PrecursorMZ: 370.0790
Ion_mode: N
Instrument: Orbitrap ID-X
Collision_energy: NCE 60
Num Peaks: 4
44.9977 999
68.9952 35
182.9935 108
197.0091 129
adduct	[M+HCOO]-
formula	C12H15ClF3N3O2
smiles	Cc1c(Cl)c(C(F)(F)F)nn1CC(=O)NCC1CCCO1
